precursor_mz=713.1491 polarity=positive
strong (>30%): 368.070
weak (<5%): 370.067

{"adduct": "[2M+Na]+", "formula": "C15H20ClNO4S", "rdbe": "6", "instrument": "Bruker timsTOF Pro 2", "collision_energy": "40 eV", "ccs": "256.4"}
